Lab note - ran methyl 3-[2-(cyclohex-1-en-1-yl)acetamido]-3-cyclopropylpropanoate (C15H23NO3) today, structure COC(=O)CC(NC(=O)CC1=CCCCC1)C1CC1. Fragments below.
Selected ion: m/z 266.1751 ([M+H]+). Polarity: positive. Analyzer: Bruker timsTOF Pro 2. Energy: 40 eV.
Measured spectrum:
STRONG at m/z 85.0659, 95.0865.
MEDIUM at m/z 81.0709, 95.0502, 98.0975, 112.0764, 127.0763.
WEAK at m/z 67.0557, 79.0554, 93.0707, 123.0819, 140.1077.
